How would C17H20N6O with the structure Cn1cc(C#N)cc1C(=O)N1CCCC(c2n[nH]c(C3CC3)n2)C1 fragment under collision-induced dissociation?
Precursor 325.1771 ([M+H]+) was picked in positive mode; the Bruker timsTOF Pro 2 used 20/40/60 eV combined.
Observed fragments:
78.035 <0.07> 105.046 <0.12> 122.072 <0.02> 133.040 <0.50> 136.088 <0.02> 148.088 <0.03> 162.103 <0.03> 174.104 <0.05> 176.119 <0.14> 202.098 <0.04> 219.125 <1.00> 325.178 <0.47>
Collision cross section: 181.8
